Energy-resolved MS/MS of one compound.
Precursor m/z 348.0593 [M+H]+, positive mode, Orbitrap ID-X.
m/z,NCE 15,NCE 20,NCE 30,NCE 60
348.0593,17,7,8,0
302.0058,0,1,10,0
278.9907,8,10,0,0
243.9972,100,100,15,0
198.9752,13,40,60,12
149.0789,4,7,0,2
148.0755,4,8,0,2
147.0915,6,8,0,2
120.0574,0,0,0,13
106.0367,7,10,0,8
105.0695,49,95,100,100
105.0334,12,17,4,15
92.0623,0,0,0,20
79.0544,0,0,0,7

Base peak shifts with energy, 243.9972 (C9H11BrNO2+) first, then 105.0695 (C8H9+) at the top of the ramp.
Elemental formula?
C17H18BrNO2
Write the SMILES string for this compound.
Cc1ccc(OCC(=O)NC(C)c2ccccc2)c(Br)c1
Record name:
2-(2-bromo-4-methylphenoxy)-N-[(1R)-1-phenylethyl]acetamide
